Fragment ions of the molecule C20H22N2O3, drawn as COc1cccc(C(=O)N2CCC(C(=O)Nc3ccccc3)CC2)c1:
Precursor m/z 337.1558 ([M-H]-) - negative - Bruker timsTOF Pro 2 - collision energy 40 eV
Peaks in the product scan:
92.050(100)  150.056(56)  107.050(28)  218.119(20)  186.093(15)  216.103(15)  93.033(5)  186.055(2)  202.089(2)  160.039(2)
CCS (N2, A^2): 190.6
